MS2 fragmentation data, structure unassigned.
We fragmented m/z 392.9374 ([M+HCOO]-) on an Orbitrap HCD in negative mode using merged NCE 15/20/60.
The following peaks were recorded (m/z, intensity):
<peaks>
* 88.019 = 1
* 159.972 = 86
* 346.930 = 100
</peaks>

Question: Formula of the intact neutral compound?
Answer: C13H8Cl4N2O
Question: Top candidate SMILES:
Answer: O=C(Nc1cc(Cl)cc(Cl)c1)Nc1cc(Cl)cc(Cl)c1
Question: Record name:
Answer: 1,3-bis(3,5-dichlorophenyl)urea
